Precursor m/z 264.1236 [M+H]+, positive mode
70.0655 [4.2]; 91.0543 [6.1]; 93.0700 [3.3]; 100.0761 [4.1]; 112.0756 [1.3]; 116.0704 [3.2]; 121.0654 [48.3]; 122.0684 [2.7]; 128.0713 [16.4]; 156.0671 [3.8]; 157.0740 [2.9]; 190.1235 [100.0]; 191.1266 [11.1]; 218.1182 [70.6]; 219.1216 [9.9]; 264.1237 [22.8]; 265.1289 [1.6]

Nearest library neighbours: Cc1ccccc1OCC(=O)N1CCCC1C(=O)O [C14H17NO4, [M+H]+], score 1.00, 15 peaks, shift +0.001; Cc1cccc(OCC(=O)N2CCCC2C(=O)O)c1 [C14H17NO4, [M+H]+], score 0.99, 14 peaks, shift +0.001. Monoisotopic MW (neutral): 263.1158. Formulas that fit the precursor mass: C14H17NO4 (+2.1 ppm), C12H22FNS2 (-5.5 ppm), C12H14FN5O (-7.3 ppm), C5H16F3N7S (+8.8 ppm), C14H18ClN3 (-9.9 ppm); 15 CHNOPSFCl formulas within 10 ppm. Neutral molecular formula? C14H17NO4. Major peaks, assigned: 218.1182 C13H16NO2+; 190.1235 C12H16NO+; 156.0671 C7H10NO3+; 128.0713 C6H10NO2+; 121.0654 C8H9O+; 100.0761 C5H10NO+; 91.0543 C7H7+; 70.0655 C4H8N+. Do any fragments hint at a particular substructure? 70.0655 = pyrrolinium (proline/pyrrolidine immonium). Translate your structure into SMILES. Cc1ccc(OCC(=O)N2CCCC2C(=O)O)cc1. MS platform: Bruker timsTOF Pro 2. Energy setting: 20 eV.
